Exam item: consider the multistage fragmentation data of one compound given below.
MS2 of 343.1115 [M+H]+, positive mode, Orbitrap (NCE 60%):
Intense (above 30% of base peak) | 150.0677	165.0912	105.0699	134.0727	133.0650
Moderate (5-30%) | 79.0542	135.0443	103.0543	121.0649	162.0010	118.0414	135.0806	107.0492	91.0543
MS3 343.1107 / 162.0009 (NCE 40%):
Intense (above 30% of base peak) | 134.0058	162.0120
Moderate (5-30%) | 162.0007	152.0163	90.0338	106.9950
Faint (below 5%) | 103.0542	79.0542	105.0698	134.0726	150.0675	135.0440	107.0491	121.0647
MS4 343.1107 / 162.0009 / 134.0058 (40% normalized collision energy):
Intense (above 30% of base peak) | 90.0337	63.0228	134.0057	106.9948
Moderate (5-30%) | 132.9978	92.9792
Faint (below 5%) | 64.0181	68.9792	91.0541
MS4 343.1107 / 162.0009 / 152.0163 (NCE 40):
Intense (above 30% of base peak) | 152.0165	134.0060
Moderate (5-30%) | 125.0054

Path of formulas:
C18H19N2O3S+, minus C10H15NO2 gives C8H4NOS+, minus CO gives C7H4NS+
1. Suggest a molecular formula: C18H18N2O3S
2. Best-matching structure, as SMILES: COc1ccc(C(C)NC(=O)c2ccc3ncsc3c2)cc1OC
